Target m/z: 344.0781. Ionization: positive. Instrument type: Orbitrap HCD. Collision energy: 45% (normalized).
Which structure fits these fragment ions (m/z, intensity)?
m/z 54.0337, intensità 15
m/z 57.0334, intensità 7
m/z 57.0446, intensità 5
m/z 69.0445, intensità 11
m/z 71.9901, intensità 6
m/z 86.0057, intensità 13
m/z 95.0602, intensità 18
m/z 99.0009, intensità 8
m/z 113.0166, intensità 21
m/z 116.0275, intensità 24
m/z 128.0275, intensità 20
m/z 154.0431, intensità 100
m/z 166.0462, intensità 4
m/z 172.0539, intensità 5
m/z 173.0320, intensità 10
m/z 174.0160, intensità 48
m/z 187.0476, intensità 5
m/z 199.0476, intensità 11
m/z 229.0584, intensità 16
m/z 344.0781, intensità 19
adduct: [M+H]+
neutral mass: 343.0715
precursor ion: C13H13F3N5OS+
formula: C13H12F3N5OS
rdbe: 9
groups: amide, pyridine, trifluoromethyl
smiles: Cc1nnc(N2CC(NC(=O)c3ccc(C(F)(F)F)nc3)C2)s1
